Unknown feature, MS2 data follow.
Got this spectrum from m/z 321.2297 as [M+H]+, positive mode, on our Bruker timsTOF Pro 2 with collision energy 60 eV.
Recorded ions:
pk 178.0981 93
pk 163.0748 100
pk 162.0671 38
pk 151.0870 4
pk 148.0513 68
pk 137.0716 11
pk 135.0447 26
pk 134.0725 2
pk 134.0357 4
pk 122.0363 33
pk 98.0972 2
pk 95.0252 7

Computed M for [M+H]+: 321.2297 - 1.0073 = 320.2224
Accurate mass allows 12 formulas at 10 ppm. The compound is C17H28N4O2 (+3.7 ppm, 6 rings plus double bonds).
Subformula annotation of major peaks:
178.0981 C9H12N3O+, loss of C8H17NO
162.0671 C8H8N3O+, loss of C9H21NO
151.0870 C8H11N2O+, loss of C9H18N2O
148.0513 C7H6N3O+, loss of C10H23NO
137.0716 C7H9N2O+, loss of C10H20N2O
135.0447 C8H7O2+, loss of C9H22N4
134.0357 C6H4N3O+, loss of C11H25NO
122.0363 C5H4N3O+, loss of C12H25NO
These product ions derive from CCOCC1CCCN(C(=O)Nc2cnc(C(C)(C)C)nc2)C1, molecular formula C17H28N4O2.
